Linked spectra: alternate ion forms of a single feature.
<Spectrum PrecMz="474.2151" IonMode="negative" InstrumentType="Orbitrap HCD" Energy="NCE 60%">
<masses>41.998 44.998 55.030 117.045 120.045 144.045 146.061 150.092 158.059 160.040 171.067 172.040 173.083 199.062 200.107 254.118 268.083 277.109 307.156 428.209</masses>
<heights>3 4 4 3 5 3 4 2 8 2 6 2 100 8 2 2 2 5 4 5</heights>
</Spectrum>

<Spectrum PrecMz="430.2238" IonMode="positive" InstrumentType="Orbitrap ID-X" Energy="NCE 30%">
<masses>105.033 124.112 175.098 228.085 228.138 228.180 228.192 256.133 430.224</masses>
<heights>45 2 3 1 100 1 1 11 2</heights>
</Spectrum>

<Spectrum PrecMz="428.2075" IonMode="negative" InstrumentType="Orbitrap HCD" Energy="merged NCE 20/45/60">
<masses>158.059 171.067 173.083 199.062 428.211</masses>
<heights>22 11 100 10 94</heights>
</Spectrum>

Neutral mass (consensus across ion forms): 429.2169 from 474.2151 as [M+HCOO]-; 429.2165 from 430.2238 as [M+H]+; 429.2148 from 428.2075 as [M-H]-
{"formula": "C25H27N5O2", "fragments": "from the [M-H]- precursor, 199.062 C10H7N4O-, 173.083 C9H9N4-, 171.067 C9H7N4-, 158.059 C8H6N4-", "smiles": "Cn1cnnc1-c1cccc(NC(=O)C2CC3CCCCC3N2C(=O)c2ccccc2)c1"}
